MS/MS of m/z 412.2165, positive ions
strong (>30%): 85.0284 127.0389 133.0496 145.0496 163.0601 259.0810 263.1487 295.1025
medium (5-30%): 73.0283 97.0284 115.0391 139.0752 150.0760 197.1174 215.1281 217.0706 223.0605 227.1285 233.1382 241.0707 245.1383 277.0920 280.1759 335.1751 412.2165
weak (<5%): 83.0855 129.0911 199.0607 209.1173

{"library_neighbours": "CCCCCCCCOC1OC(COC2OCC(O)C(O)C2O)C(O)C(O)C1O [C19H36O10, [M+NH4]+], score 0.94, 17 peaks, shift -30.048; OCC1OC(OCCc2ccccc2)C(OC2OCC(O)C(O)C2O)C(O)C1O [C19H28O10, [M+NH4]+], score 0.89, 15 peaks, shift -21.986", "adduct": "[M+NH4]+", "formula": "C17H30O10", "class": "Fatty acyl glycosides", "groups": "alcohol; glycoside", "name": "(Z)-3-Hexenylvicianoside", "smiles": "CCC=CCCOC1OC(COC2OCC(O)C(O)C2O)C(O)C(O)C1O", "instrument": "Orbitrap ID-X", "collision_energy": "NCE 15%"}
